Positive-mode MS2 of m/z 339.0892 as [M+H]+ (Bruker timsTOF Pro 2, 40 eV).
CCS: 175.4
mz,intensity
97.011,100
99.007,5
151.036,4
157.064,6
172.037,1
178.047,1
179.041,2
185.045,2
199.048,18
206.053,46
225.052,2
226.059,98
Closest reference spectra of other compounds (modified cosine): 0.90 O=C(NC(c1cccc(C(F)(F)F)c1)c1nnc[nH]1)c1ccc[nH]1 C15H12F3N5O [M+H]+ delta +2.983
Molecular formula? C15H13F3N4S
Contained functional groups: secondary amine; benzene ring; thiophene; trifluoromethyl
What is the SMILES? FC(F)(F)c1cccc(C(NCc2ccsc2)c2nnc[nH]2)c1
